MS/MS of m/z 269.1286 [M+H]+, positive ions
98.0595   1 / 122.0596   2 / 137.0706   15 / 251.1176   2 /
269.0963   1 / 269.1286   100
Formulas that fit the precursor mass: C16H16N2O2 (+0.5 ppm), C9H16N8S (-2.0 ppm), C10H22Cl2N4 (-3.1 ppm); 10 CHNOPSFCl formulas within 5 ppm
Give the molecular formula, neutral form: C16H16N2O2
Annotate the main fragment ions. 137.0706 C7H9N2O+
Canonical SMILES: c12ccccc1CC(O)C2NC(=O)c1ccc(C)nc1
MS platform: Orbitrap ID-X
Which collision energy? NCE 20
